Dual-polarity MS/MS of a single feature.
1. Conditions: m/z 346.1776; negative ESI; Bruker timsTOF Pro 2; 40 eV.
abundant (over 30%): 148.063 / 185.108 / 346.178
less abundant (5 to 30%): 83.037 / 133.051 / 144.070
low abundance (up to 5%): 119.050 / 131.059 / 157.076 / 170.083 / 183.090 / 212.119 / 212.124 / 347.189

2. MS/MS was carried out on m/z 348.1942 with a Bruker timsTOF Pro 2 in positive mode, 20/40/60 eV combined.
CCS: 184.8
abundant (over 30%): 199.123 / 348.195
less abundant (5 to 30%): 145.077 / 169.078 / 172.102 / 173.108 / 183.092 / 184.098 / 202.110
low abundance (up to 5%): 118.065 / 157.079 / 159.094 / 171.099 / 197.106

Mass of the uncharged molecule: 347.1849 from 346.1776 as [M-H]-, 347.1869 from 348.1942 as [M+H]+.
Question: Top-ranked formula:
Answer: C19H21N7
Question: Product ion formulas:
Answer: from the [M+H]+ precursor, 202.110 C10H12N5+; 199.123 C13H15N2+; 183.092 C12H11N2+; 173.108 C11H13N2+; 169.078 C11H9N2+
Question: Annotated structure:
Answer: Cc1ccc2[nH]c(C3CCCN(c4cc(C)nc5ncnn45)C3)nc2c1
Question: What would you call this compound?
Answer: 5-methyl-2-(1-{5-methyl-[1,2,4]triazolo[1,5-a]pyrimidin-7-yl}piperidin-3-yl)-1H-1,3-benzodiazole
